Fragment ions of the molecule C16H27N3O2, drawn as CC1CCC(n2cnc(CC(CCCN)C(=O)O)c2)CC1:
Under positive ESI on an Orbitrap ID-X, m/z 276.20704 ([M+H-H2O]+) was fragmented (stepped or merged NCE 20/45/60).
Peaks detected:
mz,intensity,formula
41.03860,2,C3H5+
55.05404,19,C4H7+
56.04923,2,C3H6N+
70.06486,2,C4H8N+
81.04451,12,C4H5N2+
82.05238,5,C4H6N2+
83.06008,4,C4H7N2+
107.08523,2,
135.07994,3,
135.09165,6,C8H11N2+
160.08725,2,C9H10N3+
162.10265,20,C9H12N3+
180.11336,100,C9H14N3O+
276.20743,74,C16H26N3O+
